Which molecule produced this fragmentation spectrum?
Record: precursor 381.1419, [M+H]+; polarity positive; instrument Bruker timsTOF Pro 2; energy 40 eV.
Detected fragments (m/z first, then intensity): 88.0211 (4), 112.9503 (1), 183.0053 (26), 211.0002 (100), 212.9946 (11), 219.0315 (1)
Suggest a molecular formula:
C17H24N4O2S2
Candidate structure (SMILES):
CN(C)c1nc2sc(C(=O)NC3CCC(=O)NC3C(C)(C)C)cc2s1
